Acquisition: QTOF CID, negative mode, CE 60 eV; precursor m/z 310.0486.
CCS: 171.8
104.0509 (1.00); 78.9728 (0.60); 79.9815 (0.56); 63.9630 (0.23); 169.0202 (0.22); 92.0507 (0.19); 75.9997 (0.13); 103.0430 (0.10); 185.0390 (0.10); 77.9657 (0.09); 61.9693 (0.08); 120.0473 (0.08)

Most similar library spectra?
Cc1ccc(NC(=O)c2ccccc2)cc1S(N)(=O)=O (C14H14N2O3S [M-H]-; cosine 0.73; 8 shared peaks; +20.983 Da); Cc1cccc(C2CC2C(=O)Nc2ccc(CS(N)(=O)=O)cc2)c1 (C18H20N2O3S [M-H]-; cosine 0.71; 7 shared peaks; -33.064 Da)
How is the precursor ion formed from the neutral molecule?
[M-H]-
Neutral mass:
311.0551
Q: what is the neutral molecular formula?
C10H12F3N3O3S
Which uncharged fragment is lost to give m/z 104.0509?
C3H5F3N2O3S
Hydrogen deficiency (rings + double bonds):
5
Give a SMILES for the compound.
NS(=O)(=O)c1ccc(CNC(=O)NCC(F)(F)F)cc1
